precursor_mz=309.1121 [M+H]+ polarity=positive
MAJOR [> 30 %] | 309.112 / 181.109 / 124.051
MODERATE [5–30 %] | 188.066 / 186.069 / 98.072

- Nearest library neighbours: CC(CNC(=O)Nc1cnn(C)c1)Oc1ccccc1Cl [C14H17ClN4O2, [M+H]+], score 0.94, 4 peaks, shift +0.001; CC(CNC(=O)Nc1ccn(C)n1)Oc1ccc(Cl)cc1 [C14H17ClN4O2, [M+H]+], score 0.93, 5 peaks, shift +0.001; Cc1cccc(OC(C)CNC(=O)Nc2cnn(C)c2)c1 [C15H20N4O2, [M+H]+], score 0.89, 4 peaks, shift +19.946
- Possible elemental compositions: C19H16O4 (-0.1 ppm), C17H18F2OS (+0.6 ppm), C14H17ClN4O2 (+2.7 ppm), C16H17FO5 (-3.8 ppm), C9H15ClF2N8 (-9.1 ppm); 53 CHNOPSFCl formulas within 10 ppm
- What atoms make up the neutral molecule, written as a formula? C14H17ClN4O2
- Enter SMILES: CC(CNC(=O)Nc1cnn(C)c1)Oc1cccc(Cl)c1
- Identity: 1-[2-(3-chlorophenoxy)propyl]-3-(1-methyl-1H-pyrazol-4-yl)urea
- Instrument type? Bruker timsTOF Pro 2
- CE: 20 eV
- Collision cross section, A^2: 172.5
